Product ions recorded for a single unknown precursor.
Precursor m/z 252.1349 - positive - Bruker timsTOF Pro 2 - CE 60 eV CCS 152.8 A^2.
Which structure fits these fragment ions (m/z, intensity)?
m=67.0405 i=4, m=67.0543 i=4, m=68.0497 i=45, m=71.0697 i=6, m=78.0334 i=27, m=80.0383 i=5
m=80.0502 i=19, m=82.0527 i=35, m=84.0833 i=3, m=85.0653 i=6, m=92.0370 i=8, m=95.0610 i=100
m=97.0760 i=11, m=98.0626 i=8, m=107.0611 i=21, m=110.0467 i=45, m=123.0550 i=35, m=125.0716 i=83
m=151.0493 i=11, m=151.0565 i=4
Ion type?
[M+H]+
Predicted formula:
C12H17N3O3
In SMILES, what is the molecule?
c1ccn(C)c(=O)c1NC(=O)NCC1CCCO1
What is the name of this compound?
1-(1-methyl-2-oxo-1,2-dihydropyridin-3-yl)-3-[(oxolan-2-yl)methyl]urea
